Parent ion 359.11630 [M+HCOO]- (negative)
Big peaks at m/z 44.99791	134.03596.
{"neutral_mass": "314.1179", "formula": "C16H15FN4O2", "smiles": "n1(CCC(=O)NCc2ccc(F)cc2)ccn2nccc2c1=O", "instrument": "Orbitrap ID-X", "collision_energy": "NCE 60"}
